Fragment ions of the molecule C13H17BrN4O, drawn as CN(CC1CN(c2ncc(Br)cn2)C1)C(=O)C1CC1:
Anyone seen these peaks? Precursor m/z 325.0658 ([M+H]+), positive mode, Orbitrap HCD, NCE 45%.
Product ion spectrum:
Strong | 69.0334 [C4H5O+], 84.0807 [C5H10N+], 152.1070 [C9H14NO+], 185.9663 [C5H5BrN3+], 225.9977 [C8H9BrN3+]
Medium | 72.0806 [C4H10N+], 257.0399 [C9H14BrN4+], 325.0661 [C13H18BrN4O+]
